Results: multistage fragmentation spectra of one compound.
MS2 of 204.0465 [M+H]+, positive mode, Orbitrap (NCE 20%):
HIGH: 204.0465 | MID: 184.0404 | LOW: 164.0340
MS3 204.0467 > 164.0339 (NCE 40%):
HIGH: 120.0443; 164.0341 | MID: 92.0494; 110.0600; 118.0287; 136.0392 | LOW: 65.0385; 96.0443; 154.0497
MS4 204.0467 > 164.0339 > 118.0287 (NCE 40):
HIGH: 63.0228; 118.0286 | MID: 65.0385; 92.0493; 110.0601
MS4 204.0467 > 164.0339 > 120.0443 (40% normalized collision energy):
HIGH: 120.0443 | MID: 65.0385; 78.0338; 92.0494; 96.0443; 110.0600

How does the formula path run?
C8H8F2NO3+ -(F2H2)-> C8H6NO3+ -(CH2O2)-> C7H4NO+
C8H8F2NO3+ -(F2H2)-> C8H6NO3+ -(CO2)-> C7H6NO+
- Which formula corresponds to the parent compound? C8H7F2NO3
- Give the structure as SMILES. O=C(O)c1ccn(CC(F)F)c(=O)c1
- Name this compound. 1-(2,2-difluoroethyl)-2-oxo-1,2-dihydropyridine-4-carboxylic acid
